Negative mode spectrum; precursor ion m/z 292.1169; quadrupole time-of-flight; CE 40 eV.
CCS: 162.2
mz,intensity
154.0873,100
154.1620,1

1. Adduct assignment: [M-H]-
2. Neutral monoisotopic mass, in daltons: 293.1239
3. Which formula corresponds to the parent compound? C13H18F3NO3
4. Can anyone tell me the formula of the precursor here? C13H17F3NO3-
5. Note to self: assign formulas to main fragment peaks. 154.0873 C8H12NO2-
6. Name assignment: 2-(4,4,4-trifluoro-3-methylbutanoyl)-2-azabicyclo[2.2.2]octane-6-carboxylic acid
7. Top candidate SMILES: CC(CC(=O)N1CC2CCC1C(C(=O)O)C2)C(F)(F)F
